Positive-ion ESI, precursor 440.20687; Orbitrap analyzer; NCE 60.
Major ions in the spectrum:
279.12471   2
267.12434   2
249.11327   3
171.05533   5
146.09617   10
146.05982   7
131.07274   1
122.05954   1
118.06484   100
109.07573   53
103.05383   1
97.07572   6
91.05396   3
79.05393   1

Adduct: [M+H]+
Neutral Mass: 439.2008
Candidate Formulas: C26H25N5O2 (-2.8 ppm), C15H30FN7O5S (-3.9 ppm), C16H34ClF3N3O3P (+4.0 ppm); 61 CHNOPSFCl formulas within 5 ppm
Formula: C26H25N5O2
Smiles: Cc1cc(C)n(-c2nc(-c3ccccc3)cc(=O)n2CC(=O)N2CCCc3ccccc32)n1
